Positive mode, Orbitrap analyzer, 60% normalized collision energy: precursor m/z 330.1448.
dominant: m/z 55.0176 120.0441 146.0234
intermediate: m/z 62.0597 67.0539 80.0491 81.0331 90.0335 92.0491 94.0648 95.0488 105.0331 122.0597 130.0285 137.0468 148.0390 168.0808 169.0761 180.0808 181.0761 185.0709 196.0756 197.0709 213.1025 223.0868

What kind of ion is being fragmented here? [M+H]+. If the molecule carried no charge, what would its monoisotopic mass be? 329.1376. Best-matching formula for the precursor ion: C17H20N3O4+. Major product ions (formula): 197.0709 C12H9N2O+; 148.0390 C8H6NO2+; 146.0234 C8H4NO2+; 122.0597 C7H8NO+; 120.0441 C7H6NO+; 94.0648 C6H8N+; 92.0491 C6H6N+; 90.0335 C6H4N+. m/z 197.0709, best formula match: C12H9N2O+. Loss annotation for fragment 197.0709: C5H11NO3. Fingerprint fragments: 105.0331 = benzoyl. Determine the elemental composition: C17H19N3O4. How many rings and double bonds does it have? 10. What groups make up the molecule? amide, benzene ring. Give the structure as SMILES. c1cccc(C(=O)N(C)OC)c1NC(=O)c1noc2c1CCCC2. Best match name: N-{2-[methoxy(methyl)carbamoyl]phenyl}-4,5,6,7-tetrahydro-1,2-benzoxazole-3-carboxamide.
